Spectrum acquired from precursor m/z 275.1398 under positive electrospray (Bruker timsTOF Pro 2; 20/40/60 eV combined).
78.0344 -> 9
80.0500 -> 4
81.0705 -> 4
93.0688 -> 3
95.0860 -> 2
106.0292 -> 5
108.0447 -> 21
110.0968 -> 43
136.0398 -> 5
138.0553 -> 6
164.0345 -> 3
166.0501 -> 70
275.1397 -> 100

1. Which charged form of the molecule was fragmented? [M+H]+
2. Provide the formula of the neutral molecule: C15H18N2O3
3. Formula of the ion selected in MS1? C15H19N2O3+
4. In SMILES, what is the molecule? COC(=O)c1cncc(C(=O)N2CC3CCCC3C2)c1
